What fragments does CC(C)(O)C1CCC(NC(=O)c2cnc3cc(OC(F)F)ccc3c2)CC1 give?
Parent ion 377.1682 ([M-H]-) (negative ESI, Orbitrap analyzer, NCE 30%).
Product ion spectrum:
- productMz=41.9981, height=50.1
- productMz=144.0451, height=71.3
- productMz=194.0418, height=14.8
- productMz=377.1672, height=100.0
